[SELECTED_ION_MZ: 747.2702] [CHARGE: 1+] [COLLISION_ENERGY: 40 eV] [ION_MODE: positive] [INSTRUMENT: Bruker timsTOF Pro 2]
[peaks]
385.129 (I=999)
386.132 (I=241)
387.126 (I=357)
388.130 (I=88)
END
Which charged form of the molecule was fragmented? [2M+Na]+
Molecular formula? C19H23ClN2O3
double_bond_equivalents: 9
